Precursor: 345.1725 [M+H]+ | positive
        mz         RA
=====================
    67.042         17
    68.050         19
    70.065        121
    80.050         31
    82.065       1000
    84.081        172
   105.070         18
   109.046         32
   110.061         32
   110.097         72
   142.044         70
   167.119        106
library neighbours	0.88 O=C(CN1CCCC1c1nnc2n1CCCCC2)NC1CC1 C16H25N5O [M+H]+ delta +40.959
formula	C18H21FN4O2
fragments	110.061 C6H8NO+, 109.046 C7H6F+, 84.081 C5H10N+, 82.065 C5H8N+, 80.050 C5H6N+, 70.065 C4H8N+
smiles	O=C(CN1CCCC1c1nc(Cc2ccc(F)cc2)no1)NC1CC1
instrument	Bruker timsTOF Pro 2
collision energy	60 eV
ccs	178.8
